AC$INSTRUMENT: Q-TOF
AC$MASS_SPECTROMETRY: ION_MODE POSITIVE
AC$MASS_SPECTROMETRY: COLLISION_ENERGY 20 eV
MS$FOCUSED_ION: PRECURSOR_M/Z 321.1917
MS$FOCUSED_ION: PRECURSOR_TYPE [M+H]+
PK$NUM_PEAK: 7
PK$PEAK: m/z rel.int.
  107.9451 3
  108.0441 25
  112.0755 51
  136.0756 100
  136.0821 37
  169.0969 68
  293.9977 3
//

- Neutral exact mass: 320.1848
- Precursor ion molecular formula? C16H25N4O3+
- Dominant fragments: 169.0969 C8H13N2O2+, 136.0756 C8H10NO+, 112.0755 C6H10NO+, 108.0441 C6H6NO+
- Annotation, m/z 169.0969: C8H13N2O2+
- Anyone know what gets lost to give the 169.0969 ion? C8H12N2O
- What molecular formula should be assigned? C16H24N4O3
- Equivalents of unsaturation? 7
- Which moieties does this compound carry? amide; urea; pyridine; piperidine
- Proposed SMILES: CCOc1ncccc1CNC(=O)N1CCC(C(=O)NC)CC1
- Name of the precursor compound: N1-[(2-ethoxypyridin-3-yl)methyl]-N4-methylpiperidine-1,4-dicarboxamide
